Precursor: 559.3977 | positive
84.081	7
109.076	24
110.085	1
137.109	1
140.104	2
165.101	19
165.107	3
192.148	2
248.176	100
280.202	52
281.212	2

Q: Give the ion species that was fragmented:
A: [2M+H]+
Q: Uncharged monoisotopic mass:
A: 279.1947
Q: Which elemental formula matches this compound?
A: C15H25N3O2
Q: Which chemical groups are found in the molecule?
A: amide, methoxy, pyrazole
Q: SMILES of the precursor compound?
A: COC1(CNC(=O)C(C)Cc2c(C)n[nH]c2C)CCC1
Q: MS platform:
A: Bruker timsTOF Pro 2
Q: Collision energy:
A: 40 eV
Q: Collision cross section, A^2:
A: 236.8
